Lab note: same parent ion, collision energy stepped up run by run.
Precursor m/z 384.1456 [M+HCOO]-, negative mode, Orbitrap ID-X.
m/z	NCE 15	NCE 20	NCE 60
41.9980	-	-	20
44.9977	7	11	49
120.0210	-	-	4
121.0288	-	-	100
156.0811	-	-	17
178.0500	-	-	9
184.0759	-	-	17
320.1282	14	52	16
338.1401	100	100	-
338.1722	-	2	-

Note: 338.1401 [C20H20NO4-] is the top peak at low CE, replaced by 121.0288 [C7H5O2-] once the energy is high.
- For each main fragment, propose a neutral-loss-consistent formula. 338.1401 C20H20NO4-; 320.1282 C20H18NO3-; 184.0759 C12H10NO-; 156.0811 C11H10N-; 121.0288 C7H5O2-; 44.9977 CHO2-; 41.9980 CNO-
- Which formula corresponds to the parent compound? C20H21NO4
- Predicted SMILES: COC(=O)c1ccc(C(=O)NCC2(O)CCc3ccccc3C2)cc1
